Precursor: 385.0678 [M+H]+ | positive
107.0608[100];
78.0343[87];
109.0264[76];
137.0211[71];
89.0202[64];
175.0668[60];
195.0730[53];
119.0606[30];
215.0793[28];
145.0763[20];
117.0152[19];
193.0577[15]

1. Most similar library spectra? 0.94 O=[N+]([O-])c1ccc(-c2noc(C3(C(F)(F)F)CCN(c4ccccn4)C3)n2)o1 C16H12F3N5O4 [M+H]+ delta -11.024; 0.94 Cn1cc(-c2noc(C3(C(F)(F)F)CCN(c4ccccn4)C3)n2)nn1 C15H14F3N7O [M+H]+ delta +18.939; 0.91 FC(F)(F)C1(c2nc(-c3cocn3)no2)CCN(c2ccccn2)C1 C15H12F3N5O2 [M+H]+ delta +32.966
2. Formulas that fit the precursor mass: C13H21ClF4O2S2 (-0.6 ppm), C16H12ClF3N4O2 (+1.1 ppm), C22H12F4S (+2.4 ppm); 206 CHNOPSFCl formulas within 10 ppm
3. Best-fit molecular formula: C16H12ClF3N4O2
4. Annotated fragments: 109.0264 C4H4F3+, 107.0608 C6H7N2+, 78.0343 C5H4N+
5. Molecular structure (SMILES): FC(F)(F)C1(c2nc(-c3ccc(Cl)o3)no2)CCN(c2ccccn2)C1
6. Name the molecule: 2-{3-[3-(5-chlorofuran-2-yl)-1,2,4-oxadiazol-5-yl]-3-(trifluoromethyl)pyrrolidin-1-yl}pyridine
7. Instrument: Bruker timsTOF Pro 2
8. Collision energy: 60 eV
9. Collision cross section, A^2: 177.3
